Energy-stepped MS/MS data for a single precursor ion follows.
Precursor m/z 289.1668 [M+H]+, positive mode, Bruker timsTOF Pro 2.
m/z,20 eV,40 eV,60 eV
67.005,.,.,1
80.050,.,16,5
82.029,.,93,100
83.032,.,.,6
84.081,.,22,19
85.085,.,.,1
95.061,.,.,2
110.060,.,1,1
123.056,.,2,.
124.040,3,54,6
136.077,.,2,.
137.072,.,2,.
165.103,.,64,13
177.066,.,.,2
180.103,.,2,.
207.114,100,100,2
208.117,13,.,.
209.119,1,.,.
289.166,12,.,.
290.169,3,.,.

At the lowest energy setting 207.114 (C11H15N2O2+) is the base peak; at the highest, 82.029 (C4H4NO+) is.
formula	C15H20N4O2
smiles	Cc1cnn(CC2CCCN2C(=O)c2c(C)noc2C)c1
name	3,5-dimethyl-4-{2-[(4-methyl-1H-pyrazol-1-yl)methyl]pyrrolidine-1-carbonyl}-1,2-oxazole
